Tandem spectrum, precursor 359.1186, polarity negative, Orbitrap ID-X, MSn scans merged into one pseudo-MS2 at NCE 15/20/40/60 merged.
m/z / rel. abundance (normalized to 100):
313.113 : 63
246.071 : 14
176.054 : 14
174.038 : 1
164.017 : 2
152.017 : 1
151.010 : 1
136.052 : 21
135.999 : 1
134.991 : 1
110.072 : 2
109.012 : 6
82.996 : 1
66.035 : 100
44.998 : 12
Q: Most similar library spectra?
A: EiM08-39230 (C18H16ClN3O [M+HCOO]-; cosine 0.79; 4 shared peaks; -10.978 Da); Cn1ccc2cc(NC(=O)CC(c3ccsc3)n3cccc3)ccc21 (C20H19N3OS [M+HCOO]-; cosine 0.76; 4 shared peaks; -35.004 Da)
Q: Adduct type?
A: [M+HCOO]-
Q: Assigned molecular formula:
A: C16H18N4OS
Q: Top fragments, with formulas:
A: 313.113 C16H17N4OS-, 246.071 C12H12N3OS-, 176.054 C10H10NS-, 136.052 C6H6N3O-, 109.012 C6H5S-, 66.035 C4H4N-
Q: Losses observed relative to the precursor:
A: CH2O2 (formic acid from the adduct) to 313.113
Q: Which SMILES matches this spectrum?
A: Cc1n[nH]c(C)c1NC(=O)CC(c1ccsc1)n1cccc1
Q: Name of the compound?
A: EiM08-39301
